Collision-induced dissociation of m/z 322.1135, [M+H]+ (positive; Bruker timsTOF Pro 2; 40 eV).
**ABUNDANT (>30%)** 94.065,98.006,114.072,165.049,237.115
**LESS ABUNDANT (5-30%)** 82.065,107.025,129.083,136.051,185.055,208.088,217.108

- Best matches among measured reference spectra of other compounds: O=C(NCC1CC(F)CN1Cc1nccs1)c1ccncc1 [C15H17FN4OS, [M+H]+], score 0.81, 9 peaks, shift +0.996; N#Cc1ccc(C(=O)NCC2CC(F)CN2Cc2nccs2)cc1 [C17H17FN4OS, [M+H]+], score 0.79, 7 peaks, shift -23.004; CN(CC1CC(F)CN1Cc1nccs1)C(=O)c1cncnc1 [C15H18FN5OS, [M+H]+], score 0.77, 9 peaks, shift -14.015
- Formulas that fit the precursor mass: C14H16FN5OS (+0.8 ppm), C9H20FNO10 (-2.8 ppm), C17H15N5S (+4.4 ppm), C9H16F5N5S (+4.9 ppm), C11H20N3O6P (-8.6 ppm); 51 CHNOPSFCl formulas within 10 ppm
- Molecular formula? C14H16FN5OS
- PRECURSOR_FORMULA: C14H17FN5OS+
- Interpreted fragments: 237.115 C11H14FN4O+; 129.083 C6H10FN2+; 114.072 C6H9FN+; 98.006 C4H4NS+; 94.065 C6H8N+
- Which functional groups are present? amide; tertiary amine; pyrrolidine; thiazole
- SMILES: O=C(NCC1CC(F)CN1Cc1nccs1)c1ccnnc1
